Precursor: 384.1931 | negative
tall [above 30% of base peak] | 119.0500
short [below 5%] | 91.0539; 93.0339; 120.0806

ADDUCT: [M+HCOO]-
FORMULA: C20H25N3O2
SMILES: c1(O)cccc(C(C)NC(=O)N2CCN(c3cccc(C)c3)CC2)c1
NAME: N-[(1R)-1-(3-hydroxyphenyl)ethyl]-4-(3-methylphenyl)piperazine-1-carboxamide
INSTRUMENT: Bruker timsTOF Pro 2
COLLISION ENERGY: 60 eV
CCS: 210.1
